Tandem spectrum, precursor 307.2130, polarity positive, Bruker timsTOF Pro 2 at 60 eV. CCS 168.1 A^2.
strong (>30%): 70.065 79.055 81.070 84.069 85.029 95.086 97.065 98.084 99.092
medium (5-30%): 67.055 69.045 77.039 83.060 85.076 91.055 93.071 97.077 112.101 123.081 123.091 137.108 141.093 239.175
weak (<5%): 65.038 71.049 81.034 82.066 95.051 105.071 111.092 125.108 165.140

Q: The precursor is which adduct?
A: [M+H]+
Q: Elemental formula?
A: C16H26N4O2
Q: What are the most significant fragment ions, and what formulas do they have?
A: 99.092 C5H11N2+; 95.086 C7H11+; 81.070 C6H9+
Q: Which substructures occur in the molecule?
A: amide; tertiary amine; piperazine; imidazole
Q: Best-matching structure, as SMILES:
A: c1(C2CN(C(=O)CCC3CCCCO3)CCN2C)ncc[nH]1
